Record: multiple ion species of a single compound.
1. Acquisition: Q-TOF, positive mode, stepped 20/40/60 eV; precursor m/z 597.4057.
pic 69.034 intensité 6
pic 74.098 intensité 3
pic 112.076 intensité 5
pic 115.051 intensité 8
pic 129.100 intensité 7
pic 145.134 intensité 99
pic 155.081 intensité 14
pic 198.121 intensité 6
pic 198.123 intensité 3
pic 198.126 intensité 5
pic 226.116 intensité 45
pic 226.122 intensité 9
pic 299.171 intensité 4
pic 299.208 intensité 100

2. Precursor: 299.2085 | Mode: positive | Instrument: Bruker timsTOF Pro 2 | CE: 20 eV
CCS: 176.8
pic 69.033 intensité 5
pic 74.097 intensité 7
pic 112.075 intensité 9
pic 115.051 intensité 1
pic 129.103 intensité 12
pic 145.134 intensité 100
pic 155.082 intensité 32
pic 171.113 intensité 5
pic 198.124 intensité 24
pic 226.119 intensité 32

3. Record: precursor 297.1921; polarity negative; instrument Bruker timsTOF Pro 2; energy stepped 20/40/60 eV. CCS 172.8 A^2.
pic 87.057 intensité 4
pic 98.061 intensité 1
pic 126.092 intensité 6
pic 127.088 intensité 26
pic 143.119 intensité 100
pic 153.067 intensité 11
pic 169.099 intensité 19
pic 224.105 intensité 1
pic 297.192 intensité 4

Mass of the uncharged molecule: 298.1992 from 597.4057 as [2M+H]+, 298.2012 from 299.2085 as [M+H]+, 298.1994 from 297.1921 as [M-H]-.
Q: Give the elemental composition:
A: C14H26N4O3
Q: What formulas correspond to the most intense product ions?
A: from the [M-H]- precursor, 169.099 C8H13N2O2-; 153.067 C7H9N2O2-; 143.119 C7H15N2O-; 127.088 C6H11N2O-; 126.092 C7H12NO-
Q: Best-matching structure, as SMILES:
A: CCC(C)NC(=O)C(C)NC(=O)NCCNC(=O)C1CC1
Q: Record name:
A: N-(butan-2-yl)-2-({[2-(cyclopropylformamido)ethyl]carbamoyl}amino)propanamide
